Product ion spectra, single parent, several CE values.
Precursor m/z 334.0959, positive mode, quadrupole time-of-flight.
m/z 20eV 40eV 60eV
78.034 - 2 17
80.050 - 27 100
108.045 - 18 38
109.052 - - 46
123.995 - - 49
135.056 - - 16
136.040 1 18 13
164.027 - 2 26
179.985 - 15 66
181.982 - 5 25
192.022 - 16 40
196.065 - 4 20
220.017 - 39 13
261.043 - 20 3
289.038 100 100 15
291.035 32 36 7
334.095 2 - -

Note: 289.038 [C14H10ClN2O3+] is the top peak at low CE, replaced by 80.050 [C5H6N+] once the energy is high.
How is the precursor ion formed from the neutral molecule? [M+H]+. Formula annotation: C16H16ClN3O3. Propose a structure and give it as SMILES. Clc1ccc(NC(=O)c2ccn(C)c(=O)c2)c(C(=O)NCC)c1.
